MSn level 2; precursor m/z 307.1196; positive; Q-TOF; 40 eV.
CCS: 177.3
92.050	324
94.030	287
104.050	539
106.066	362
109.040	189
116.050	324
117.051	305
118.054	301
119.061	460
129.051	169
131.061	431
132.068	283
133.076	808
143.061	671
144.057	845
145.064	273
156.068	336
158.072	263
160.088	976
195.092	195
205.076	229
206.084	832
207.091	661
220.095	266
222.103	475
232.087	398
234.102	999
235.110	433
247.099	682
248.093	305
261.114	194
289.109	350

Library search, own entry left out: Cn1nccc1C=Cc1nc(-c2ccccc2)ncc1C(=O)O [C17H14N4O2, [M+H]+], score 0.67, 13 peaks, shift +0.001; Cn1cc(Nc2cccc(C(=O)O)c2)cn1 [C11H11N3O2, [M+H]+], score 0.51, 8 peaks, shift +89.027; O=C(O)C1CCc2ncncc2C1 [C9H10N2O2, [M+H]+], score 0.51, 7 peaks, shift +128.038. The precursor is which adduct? [M+H]+. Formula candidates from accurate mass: C14H23FO2S2 (-0.1 ppm), C17H14N4O2 (+2.1 ppm), C13H19FO7 (+2.8 ppm); 46 CHNOPSFCl formulas within 10 ppm. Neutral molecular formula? C17H14N4O2. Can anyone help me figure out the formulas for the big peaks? 289.109 C17H13N4O+; 261.114 C16H13N4+; 247.099 C15H11N4+; 232.087 C15H10N3+; 156.068 C10H8N2+; 92.050 C6H6N+. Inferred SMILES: Cn1cc(C=Cc2nc(-c3ccccc3)ncc2C(=O)O)cn1.
